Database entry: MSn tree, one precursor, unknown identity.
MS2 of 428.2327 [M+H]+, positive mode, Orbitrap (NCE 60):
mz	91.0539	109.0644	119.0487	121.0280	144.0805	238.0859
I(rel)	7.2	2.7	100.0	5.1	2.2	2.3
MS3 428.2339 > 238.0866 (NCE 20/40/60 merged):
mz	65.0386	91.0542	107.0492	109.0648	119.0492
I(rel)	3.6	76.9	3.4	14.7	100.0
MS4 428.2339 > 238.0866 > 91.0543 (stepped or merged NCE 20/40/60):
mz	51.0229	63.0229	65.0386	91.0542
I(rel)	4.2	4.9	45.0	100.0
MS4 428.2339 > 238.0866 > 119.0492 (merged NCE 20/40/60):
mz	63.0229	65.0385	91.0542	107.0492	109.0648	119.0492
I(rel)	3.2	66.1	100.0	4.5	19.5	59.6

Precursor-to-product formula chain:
C27H30N3O2+ -(C12H18N2)-> C15H12NO2+ -(C8H5NO2)-> C7H7+
C27H30N3O2+ -(C12H18N2)-> C15H12NO2+ -(C7H5NO)-> C8H7O+
{"formula": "C27H29N3O2", "class": "Anilides", "smiles": "Cc1ccccc1C(=O)Nc1ccc(C(=O)N2CCCC(N(C)C)c3ccccc32)cc1", "name": "Mozavaptan"}
